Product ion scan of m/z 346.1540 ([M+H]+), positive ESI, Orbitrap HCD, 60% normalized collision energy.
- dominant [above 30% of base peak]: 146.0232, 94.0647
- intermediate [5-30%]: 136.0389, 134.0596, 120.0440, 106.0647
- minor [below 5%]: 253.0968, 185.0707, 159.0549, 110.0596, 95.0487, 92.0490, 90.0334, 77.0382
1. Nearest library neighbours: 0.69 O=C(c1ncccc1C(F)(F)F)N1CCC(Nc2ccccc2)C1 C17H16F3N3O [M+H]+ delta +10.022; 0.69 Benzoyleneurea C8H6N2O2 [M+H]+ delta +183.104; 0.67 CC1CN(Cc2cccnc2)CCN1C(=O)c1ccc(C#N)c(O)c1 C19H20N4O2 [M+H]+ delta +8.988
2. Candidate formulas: C15H30Cl2FNS (+2.1 ppm), C21H19N3O2 (-2.9 ppm), C12H21FN7O2P (-3.2 ppm), C13H26ClF2N3OS (+4.1 ppm); 30 CHNOPSFCl formulas within 5 ppm
3. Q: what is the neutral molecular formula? C21H19N3O2
4. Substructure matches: amide; urea; benzene ring
5. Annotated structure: CN(C(=O)c1cccc(NC(=O)Nc2ccccc2)c1)c1ccccc1
6. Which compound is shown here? 3-[(anilinocarbonyl)amino]-N-methyl-N-phenylbenzamide
